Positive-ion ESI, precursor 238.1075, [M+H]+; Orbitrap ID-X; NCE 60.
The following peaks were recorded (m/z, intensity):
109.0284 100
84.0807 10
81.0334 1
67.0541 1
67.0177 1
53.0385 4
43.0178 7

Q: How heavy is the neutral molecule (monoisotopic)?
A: 237.1001
Q: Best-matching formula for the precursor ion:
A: C12H16NO4+
Q: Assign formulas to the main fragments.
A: 109.0284 C6H5O2+, 84.0807 C5H10N+, 53.0385 C4H5+, 43.0178 C2H3O+
Q: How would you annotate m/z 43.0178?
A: C2H3O+
Q: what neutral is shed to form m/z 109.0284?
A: C6H11NO2
Q: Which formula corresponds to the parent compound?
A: C12H15NO4
Q: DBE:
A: 6
Q: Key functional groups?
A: carboxylic acid, amide, furan
Q: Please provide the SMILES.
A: O=C(O)C1(NC(=O)c2ccoc2C)CCCC1
